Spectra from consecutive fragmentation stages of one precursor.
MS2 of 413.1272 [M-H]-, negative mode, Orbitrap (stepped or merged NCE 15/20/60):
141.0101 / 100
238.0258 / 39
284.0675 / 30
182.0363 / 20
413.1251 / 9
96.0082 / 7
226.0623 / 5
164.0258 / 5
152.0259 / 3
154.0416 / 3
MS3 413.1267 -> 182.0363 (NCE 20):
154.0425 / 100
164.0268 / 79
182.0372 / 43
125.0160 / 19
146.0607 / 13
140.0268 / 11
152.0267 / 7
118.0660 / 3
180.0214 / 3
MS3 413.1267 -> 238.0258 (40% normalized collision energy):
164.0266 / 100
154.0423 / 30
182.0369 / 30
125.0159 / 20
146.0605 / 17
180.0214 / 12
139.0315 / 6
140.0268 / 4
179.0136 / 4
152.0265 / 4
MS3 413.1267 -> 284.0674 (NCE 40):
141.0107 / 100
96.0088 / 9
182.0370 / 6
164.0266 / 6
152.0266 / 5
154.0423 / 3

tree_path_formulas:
C22H22ClN2O4- -(C10H16ClN2O2)-> C12H6O2-
C22H22ClN2O4- -(C11H13NO)-> C11H9ClNO3-
C22H22ClN2O4- -(C9H7N)-> C13H15ClNO4-
Molecular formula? C22H23ClN2O4. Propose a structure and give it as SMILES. CCOC(=O)C(Cc1c[nH]c2ccccc12)NC(=O)COc1ccc(Cl)c(C)c1.
